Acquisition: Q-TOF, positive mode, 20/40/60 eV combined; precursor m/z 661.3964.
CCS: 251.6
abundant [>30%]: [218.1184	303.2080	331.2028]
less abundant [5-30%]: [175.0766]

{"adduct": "[2M+H]+", "formula": "C19H26N2O3", "rdbe": "8", "smiles": "C1COCC1c1cccc(C(=O)N2CCNC(=O)C2CC(C)C)c1"}
